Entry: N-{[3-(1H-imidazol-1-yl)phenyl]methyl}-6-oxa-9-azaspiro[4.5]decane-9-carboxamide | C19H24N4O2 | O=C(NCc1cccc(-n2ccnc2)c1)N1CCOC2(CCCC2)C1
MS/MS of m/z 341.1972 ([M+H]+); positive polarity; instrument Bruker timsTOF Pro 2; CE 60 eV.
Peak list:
  m/z (Th)         RA
    89.038          3
    90.046          3
   103.054          3
   116.050          5
   117.057          4
   130.066         23
   144.068          9
   145.076          6
   156.069          7
   157.077         34
   158.084         83
   200.083        100
